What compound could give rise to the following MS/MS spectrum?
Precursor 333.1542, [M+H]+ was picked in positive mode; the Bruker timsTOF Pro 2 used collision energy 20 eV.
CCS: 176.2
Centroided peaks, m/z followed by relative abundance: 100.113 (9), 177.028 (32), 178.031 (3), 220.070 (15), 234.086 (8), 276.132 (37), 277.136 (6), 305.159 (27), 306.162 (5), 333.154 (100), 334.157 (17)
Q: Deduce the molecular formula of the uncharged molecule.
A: C14H19F3N4O2
Q: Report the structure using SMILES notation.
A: CC(C)CN1CCN(C(=O)c2cc(C(F)(F)F)n(C)n2)CC1=O
Q: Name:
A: 4-[1-methyl-5-(trifluoromethyl)-1H-pyrazole-3-carbonyl]-1-(2-methylpropyl)piperazin-2-one
